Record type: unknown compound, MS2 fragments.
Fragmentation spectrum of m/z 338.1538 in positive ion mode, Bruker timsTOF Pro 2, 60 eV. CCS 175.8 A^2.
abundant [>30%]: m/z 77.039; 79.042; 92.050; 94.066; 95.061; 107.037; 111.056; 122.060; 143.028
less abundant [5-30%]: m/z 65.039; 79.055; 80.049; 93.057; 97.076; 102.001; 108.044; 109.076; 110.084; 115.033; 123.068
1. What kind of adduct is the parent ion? [M+H]+
2. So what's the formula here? C16H23N3O3S
3. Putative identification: 2-{[(1-butyl-4,5-dimethyl-1H-imidazol-2-yl)sulfonyl]methyl}-6-methoxypyridine
4. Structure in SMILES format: CCCCn1c(S(=O)(=O)Cc2cccc(OC)n2)nc(C)c1C
